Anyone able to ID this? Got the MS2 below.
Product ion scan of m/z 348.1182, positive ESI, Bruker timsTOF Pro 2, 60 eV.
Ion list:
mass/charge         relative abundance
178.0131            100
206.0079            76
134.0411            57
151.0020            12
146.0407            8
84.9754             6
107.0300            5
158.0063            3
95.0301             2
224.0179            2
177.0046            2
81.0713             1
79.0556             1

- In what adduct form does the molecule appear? [M+H]+
- What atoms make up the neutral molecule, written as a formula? C17H18FN3O2S
- Moieties: amide; benzene ring; piperidine; thiazole; aryl fluoride
- Structure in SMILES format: CC1CCC(C(N)=O)CN1C(=O)c1csc(-c2ccccc2F)n1
- Compound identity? 1-[2-(2-fluorophenyl)-1,3-thiazole-4-carbonyl]-6-methylpiperidine-3-carboxamide
